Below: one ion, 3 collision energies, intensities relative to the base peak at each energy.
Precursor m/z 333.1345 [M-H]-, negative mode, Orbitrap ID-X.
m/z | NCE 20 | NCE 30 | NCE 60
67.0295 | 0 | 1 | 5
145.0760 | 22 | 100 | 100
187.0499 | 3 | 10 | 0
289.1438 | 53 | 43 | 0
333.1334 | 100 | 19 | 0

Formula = C19H18N4O2
Smiles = Cc1cc(C)cc(Nc2nccc(Nc3ccc(C(=O)O)cc3)n2)c1
